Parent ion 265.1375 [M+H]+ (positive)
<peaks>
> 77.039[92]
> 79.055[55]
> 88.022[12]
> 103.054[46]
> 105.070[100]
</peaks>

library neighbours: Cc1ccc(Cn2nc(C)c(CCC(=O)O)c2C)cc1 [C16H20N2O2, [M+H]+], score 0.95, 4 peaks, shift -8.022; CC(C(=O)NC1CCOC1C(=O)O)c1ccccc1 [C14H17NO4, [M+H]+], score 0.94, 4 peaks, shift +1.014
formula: C14H20N2OS
fragments: 105.070 C8H9+; 103.054 C8H7+; 88.022 C3H6NS+; 79.055 C6H7+; 77.039 C6H5+
smiles: c1ccc(CN(CC)C(=O)C2CSCN2)c(C)c1
instrument: Bruker timsTOF Pro 2
collision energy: 60 eV
ccs: 162.5
